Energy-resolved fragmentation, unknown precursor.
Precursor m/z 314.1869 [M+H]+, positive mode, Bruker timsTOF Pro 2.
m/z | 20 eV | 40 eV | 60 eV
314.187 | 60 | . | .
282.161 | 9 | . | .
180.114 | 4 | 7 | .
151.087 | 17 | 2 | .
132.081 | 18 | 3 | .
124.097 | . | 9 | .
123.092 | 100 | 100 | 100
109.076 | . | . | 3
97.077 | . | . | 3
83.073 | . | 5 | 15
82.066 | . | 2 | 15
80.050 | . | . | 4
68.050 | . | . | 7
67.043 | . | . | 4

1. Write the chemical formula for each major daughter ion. 151.087 C8H11N2O+, 132.081 C9H10N+, 123.092 C7H11N2+, 83.073 C5H9N+, 82.066 C5H8N+
2. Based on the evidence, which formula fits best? C18H23N3O2
3. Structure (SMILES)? COC1(c2ccccc2)CN(C(=O)C(C)c2c(C)n[nH]c2C)C1
